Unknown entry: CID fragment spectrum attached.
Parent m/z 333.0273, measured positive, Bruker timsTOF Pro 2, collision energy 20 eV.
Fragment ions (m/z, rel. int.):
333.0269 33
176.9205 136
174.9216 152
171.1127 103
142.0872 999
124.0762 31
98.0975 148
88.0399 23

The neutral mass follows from [M+H]+ as 333.0273 - 1.0073 = 332.0200 Da.
The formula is C12H17BrN2O2S (+1.8 ppm, RDBE 5).
Working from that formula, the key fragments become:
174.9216 C5H4BrS+, loss of C7H14N2O2
171.1127 C8H15N2O2+, loss of C4H3BrS
142.0872 C7H12NO2+, loss of C5H6BrNS
124.0762 C7H10NO+, loss of C5H8BrNOS
98.0975 C6H12N+, loss of C6H6BrNO2S
Fragment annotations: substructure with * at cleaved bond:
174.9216 *Cc1ccc(Br)s1
171.1127 *CNC(=O)N1CCCC(O)CC1
142.0872 *C(=O)N1CCCC(O)CC1
124.0762 *C(=O)N1CCCC(*)CC1
Our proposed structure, c1(CNC(=O)N2CCCC(O)CC2)ccc(Br)s1, matches the formula C12H17BrN2O2S.
